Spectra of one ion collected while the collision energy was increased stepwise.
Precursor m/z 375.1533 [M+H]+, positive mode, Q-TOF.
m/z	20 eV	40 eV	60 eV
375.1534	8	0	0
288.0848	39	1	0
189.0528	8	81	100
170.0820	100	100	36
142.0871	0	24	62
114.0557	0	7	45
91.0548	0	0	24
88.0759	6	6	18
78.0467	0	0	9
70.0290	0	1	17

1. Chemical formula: C17H21F3N2O4
2. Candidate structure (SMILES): FC(F)(F)COc1cccc(CNC(=O)CCC(=O)N2CCOCC2)c1
